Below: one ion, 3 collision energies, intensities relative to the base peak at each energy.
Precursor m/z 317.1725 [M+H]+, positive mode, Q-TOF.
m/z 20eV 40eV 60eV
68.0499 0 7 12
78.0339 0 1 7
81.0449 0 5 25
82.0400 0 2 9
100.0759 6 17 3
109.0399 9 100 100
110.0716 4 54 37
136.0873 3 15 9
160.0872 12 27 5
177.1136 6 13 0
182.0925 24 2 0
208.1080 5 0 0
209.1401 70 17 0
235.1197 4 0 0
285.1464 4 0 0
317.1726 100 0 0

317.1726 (C15H21N6O2+) rules the low-energy spectrum, and 109.0399 (C5H5N2O+) rules the high-energy one.
Peak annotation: 209.1401 C10H17N4O+; 182.0925 C8H12N3O2+; 177.1136 C9H13N4+; 160.0872 C9H10N3+; 136.0873 C7H10N3+; 110.0716 C5H8N3+; 109.0399 C5H5N2O+; 100.0759 C5H10NO+. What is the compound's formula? C15H20N6O2. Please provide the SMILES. C(=O)(c1c[nH]c(C)n1)N1CC(OC)CC1c1nc(C2CC2)n[nH]1.
